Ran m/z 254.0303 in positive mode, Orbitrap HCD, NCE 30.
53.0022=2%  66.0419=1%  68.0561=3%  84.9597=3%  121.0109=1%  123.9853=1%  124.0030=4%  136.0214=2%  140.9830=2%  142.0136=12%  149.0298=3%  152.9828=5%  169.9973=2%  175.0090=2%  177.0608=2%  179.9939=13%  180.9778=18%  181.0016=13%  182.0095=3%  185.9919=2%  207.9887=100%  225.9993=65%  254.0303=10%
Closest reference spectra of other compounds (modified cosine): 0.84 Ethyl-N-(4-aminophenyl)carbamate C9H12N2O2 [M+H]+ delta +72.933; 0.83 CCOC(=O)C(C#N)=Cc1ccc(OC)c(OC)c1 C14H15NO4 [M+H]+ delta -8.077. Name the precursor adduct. [M+H]+. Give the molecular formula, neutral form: C11H11NO2S2. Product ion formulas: 225.9993 C9H8NO2S2+, 207.9887 C9H6NOS2+, 182.0095 C8H8NS2+, 181.0016 C8H7NS2+, 180.9778 C8H5OS2+, 179.9939 C8H6NS2+. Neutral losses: C2H4 (ethylene) to 225.9993, C2H6O (ethanol) to 207.9887. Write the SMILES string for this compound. CCOC(=O)c1c(-c2cccs2)csc1N.
